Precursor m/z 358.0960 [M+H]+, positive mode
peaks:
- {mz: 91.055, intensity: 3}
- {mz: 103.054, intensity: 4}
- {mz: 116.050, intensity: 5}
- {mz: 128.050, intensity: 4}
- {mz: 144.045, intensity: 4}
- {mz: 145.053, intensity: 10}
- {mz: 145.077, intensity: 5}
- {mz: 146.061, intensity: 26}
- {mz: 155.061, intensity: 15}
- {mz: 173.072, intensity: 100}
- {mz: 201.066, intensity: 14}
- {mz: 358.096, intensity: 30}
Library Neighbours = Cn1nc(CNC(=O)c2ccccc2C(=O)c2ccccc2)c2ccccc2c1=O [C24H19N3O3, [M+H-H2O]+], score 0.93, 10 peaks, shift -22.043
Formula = C18H16ClN3O3
Fragments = 201.066 C11H9N2O2+; 173.072 C10H9N2O+; 155.061 C10H7N2+; 146.061 C9H8NO+; 145.077 C9H9N2+
Smiles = COc1cc(NC(=O)Cc2nn(C)c(=O)c3ccccc23)ccc1Cl
Instrument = Bruker timsTOF Pro 2
Collision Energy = 20/40/60 eV combined
Ccs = 186.3
